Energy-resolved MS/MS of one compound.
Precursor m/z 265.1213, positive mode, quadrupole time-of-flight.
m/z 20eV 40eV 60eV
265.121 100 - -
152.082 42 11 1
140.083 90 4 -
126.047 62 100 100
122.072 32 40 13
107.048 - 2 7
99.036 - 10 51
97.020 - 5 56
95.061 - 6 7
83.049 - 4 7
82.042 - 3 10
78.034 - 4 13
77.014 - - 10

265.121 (C11H14FN6O+) is most intense at low collision energy but is overtaken by 126.047 (C5H5FN3+) at high collision energy.
{"adduct": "[M+H]+", "formula": "C11H13FN6O", "smiles": "Fc1cnc(NCC2CCOC2c2ncn[nH]2)nc1"}
